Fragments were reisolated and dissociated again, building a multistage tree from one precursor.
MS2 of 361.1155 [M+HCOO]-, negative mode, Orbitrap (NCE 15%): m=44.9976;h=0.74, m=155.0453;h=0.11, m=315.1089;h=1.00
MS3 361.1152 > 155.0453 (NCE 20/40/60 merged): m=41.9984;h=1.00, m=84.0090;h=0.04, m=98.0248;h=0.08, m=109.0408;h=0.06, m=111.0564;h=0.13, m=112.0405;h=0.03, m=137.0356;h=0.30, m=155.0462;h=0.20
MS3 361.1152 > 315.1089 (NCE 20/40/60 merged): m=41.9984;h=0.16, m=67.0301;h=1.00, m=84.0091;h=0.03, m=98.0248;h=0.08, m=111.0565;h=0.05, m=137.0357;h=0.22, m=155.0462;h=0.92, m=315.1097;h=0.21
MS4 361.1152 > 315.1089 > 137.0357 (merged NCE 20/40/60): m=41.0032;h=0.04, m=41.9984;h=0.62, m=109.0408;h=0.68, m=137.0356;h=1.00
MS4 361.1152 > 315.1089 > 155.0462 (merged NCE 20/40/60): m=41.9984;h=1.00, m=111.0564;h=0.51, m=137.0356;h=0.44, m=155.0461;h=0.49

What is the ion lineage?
C16H17N4O6- -(C10H10N2O3)-> C6H7N2O3-
C16H17N4O6- -(CH2O2)-> C15H15N4O4- -(C9H10N2O2)-> C6H5N2O2-
C16H17N4O6- -(CH2O2)-> C15H15N4O4- -(C9H8N2O)-> C6H7N2O3-
{"formula": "C15H16N4O4", "smiles": "O=C(CN1C(=O)CCC1=O)NCC(c1ccco1)n1cccn1"}
